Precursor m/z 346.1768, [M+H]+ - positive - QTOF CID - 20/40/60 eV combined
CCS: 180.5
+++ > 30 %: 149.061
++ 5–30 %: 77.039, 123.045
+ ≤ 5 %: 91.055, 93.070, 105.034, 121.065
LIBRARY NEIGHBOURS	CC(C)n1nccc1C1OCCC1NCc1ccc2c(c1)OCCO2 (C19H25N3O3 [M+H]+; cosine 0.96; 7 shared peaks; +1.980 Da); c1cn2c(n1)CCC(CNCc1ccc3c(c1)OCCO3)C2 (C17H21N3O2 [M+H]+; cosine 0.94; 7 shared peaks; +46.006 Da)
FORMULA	C18H23N3O4
DIAGNOSTIC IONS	91.055 = benzyl/tropylium, 77.039 = phenyl
SMILES	Cc1noc(C(NCc2ccc3c(c2)OCCO3)C2CCOCC2)n1
